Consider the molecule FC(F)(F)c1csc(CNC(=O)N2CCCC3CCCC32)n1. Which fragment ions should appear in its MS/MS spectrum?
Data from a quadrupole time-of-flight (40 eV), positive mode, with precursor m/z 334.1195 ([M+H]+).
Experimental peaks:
strong (>30%): 109.1020 [C8H13+] 152.1079 [C9H14NO+]
medium (5-30%): 67.0554 [C5H7+] 81.0709 [C6H9+] 107.0864 110.0994 124.1129 [C8H14N+] 134.0973 165.9944 [C5H3F3NS+]
weak (<5%): 79.0555 86.0611 [C4H8NO+] 95.0862 [C7H11+] 96.0815 [C6H10N+]
Ion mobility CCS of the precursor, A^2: 173.8
